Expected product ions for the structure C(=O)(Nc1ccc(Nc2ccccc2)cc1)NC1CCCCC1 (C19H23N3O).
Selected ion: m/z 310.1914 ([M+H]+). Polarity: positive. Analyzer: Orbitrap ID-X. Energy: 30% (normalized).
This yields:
#m/z (Th),Abund,ion
100.1117,92,C6H14N+
121.0643,999,
185.1061,75,
211.0863,71,C13H11N2O+
228.1133,29,C13H14N3O+
310.1914,58,C19H24N3O+
